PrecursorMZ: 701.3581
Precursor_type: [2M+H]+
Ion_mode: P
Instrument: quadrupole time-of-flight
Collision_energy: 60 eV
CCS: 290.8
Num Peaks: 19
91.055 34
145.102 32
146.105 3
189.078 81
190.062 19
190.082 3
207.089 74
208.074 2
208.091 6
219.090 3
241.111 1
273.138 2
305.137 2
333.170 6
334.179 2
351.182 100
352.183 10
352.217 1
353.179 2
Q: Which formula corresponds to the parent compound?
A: C20H22N4O2
Q: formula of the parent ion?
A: C40H45N8O4+
Q: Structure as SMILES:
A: Cc1cc(C(=O)NCC2(c3ccccc3)CCC2)c2c(=O)[nH]n(C)c2n1
